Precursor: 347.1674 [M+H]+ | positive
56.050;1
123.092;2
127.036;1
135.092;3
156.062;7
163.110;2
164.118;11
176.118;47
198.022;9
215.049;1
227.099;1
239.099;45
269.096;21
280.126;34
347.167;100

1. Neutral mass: 346.1605
2. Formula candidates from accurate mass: C11H28FN4O3PS (-0.7 ppm), C18H20F2N4O (-1.1 ppm), C15H27ClN4OS (+2.1 ppm), C13H26N6OS2 (-2.4 ppm), C13H29ClFN2O3P (+3.7 ppm); 28 CHNOPSFCl formulas within 5 ppm
3. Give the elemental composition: C18H20F2N4O
4. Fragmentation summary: 269.096 C15H12FN3O+, 239.099 C12H13F2N2O+, 176.118 C10H14N3+
5. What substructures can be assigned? amide; tertiary amine; benzene ring; pyrazole; aryl fluoride
6. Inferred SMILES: O=C(CN1CCn2nc(C3CC3)cc2C1)NCc1cc(F)cc(F)c1
7. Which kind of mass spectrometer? Orbitrap ID-X
8. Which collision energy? NCE 20%
